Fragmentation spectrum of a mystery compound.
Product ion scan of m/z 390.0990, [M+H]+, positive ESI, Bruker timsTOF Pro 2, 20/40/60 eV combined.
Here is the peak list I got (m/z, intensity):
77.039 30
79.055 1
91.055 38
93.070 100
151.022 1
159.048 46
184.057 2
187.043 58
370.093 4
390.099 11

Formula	C17H18F3NO4S
Smiles	O=C(C1CC12CCS(=O)(=O)CC2)N1CCOc2ccc(C(F)(F)F)cc21
Name	1-[6-(trifluoromethyl)-3,4-dihydro-2H-1,4-benzoxazine-4-carbonyl]-6lambda6-thiaspiro[2.5]octane-6,6-dione
